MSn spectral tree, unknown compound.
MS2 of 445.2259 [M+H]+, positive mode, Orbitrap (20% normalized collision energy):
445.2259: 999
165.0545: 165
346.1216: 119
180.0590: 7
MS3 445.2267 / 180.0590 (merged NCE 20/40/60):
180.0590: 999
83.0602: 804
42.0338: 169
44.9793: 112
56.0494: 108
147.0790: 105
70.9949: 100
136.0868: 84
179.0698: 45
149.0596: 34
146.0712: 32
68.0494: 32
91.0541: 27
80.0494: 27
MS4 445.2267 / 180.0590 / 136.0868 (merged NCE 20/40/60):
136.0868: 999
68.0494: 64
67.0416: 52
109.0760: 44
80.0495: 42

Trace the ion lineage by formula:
C23H33N4O3S+, minus C15H23NO3 gives C8H10N3S+, minus CS gives C7H10N3+
1. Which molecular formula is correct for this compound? C23H32N4O3S
2. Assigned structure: COc1ccc(C(=O)N2CCN(c3nc(CN4CCC(C)CC4)cs3)CC2)c(OC)c1
3. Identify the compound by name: 1-(2,4-DIMETHOXYBENZOYL)-4-{4-[(4-METHYLPIPERIDIN-1-YL)METHYL]-1,3-THIAZOL-2-YL}PIPERAZINE
